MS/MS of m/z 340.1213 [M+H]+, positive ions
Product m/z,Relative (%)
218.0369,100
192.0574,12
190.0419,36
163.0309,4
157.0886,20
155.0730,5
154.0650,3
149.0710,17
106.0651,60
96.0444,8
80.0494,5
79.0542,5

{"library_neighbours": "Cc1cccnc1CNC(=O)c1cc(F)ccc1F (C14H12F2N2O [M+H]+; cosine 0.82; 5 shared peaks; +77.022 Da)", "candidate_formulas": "C19H18ClN3O (+0.5 ppm), C14H15F2N5O3 (-0.8 ppm), C9H21N7O3S2 (-2.1 ppm), C13H22FNO6S (-3.4 ppm), C17H17N5OS (-4.0 ppm); 33 CHNOPSFCl formulas within 5 ppm", "formula": "C19H18ClN3O", "precursor_ion": "C19H19ClN3O+", "fragments": "218.0369 C12H9ClNO+; 190.0419 C11H9ClN+; 106.0651 C7H8N+", "groups": "amide, benzene ring, pyridine, aryl chloride", "smiles": "CC(NC(=O)c1cc(-c2ccc(Cl)cc2)cn1C)c1cccnc1", "name": "4-(4-CHLOROPHENYL)-1-METHYL-N-[1-(PYRIDIN-3-YL)ETHYL]-1H-PYRROLE-2-CARBOXAMIDE", "instrument": "Orbitrap ID-X", "collision_energy": "NCE 60%"}
